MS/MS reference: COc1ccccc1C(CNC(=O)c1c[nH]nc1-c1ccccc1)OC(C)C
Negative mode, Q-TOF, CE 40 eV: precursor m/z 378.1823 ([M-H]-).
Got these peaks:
114.0468 [11] / 115.0546 [4] / 133.0530 [5] / 142.0537 [25] / 143.0614 [100] / 168.0569 [5] / 170.0482 [43] / 171.0683 [9] / 182.0724 [6] / 184.0521 [3] / 186.0676 [3] / 198.0675 [29] / 304.1095 [4] / 318.1247 [6] / 378.1836 [29]
Ion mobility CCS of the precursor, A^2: 194.5
